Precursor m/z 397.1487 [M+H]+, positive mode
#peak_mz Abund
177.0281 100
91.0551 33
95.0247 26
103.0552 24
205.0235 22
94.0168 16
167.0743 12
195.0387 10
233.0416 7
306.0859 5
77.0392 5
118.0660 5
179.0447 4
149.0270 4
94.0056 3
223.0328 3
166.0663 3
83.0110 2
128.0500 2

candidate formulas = C18H19F3N4O3 (+1.3 ppm), C20H20N4O5 (-4.9 ppm), C21H24N4S2 (-7.1 ppm); 143 CHNOPSFCl formulas within 10 ppm
formula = C18H19F3N4O3
precursor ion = C18H20F3N4O3+
fragments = 306.0859 C15H11F3N3O+; 205.0235 C7H4F3N2O2+; 177.0281 C6H4F3N2O+
smiles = CN(C)C(=O)C(Cc1ccccc1)NC(=O)c1ccc(OCC(F)(F)F)nn1
name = N,N-dimethyl-3-phenyl-2-{[6-(2,2,2-trifluoroethoxy)pyridazin-3-yl]formamido}propanamide
instrument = Bruker timsTOF Pro 2
collision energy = 60 eV
ccs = 192.0
